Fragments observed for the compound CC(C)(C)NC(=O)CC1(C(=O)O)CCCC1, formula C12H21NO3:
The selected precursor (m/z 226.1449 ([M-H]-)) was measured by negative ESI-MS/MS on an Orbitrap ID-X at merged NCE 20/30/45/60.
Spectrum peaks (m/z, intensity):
[226.1442 | 100% <C12H20NO3->; 208.1336 | 60% <C12H18NO2->; 182.1543 | 26% <C11H20NO->; 180.1390 | 2% <C11H18NO->; 153.0550 | 3% <C8H9O3->; 152.0712 | 3% <C8H10NO2->; 126.0921 | 5% <C7H12NO->; 125.0971 | 3% <C8H13O->; 122.0249 | 3% <C6H4NO2->; 109.0656 | 4% <C7H9O->; 41.9983 | 10% <CNO->]
